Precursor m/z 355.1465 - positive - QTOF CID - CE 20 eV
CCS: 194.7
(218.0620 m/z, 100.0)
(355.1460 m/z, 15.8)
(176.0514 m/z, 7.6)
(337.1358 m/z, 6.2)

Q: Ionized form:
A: [M+H]+
Q: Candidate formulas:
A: C14H27ClN2O4S (+3.4 ppm), C20H19FN2O3 (+3.5 ppm), C15H20ClFN6O (+6.0 ppm), C20H22ClF3 (+8.5 ppm); 78 CHNOPSFCl formulas within 10 ppm
Q: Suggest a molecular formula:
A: C20H19FN2O3
Q: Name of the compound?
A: 3-[5-(4-fluorophenyl)-1,3-oxazol-2-yl]-N-[4-(methoxymethyl)phenyl]propanamide
Q: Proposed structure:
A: COCc1ccc(NC(=O)CCc2ncc(-c3ccc(F)cc3)o2)cc1
